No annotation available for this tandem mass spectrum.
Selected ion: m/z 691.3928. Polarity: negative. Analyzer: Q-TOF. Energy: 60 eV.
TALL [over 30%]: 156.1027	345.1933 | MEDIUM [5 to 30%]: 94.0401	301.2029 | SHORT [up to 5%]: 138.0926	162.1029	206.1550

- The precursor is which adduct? [2M-H]-
- Formula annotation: C18H26N4O3
- Translate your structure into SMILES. O=C(O)CCC1CCCCN1C(=O)C1CCN(c2cnccn2)CC1
